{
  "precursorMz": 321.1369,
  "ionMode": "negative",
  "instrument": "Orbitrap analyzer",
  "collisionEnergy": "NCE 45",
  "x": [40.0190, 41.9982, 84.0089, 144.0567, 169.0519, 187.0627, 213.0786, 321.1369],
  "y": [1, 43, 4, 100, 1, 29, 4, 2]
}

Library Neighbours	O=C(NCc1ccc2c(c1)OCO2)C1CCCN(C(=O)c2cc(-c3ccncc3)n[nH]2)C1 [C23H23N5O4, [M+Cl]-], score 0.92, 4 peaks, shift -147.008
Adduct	[M-H]-
Neutral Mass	322.1430
Candidate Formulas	C15H27FO2S2 (+1.6 ppm), C10H22F4N4OS (-2.7 ppm), C18H18N4O2 (+3.7 ppm); 20 CHNOPSFCl formulas within 5 ppm
Formula	C18H18N4O2
Smiles	O=C(NC(CO)Cc1ccccc1)c1cc(-c2ccccn2)n[nH]1
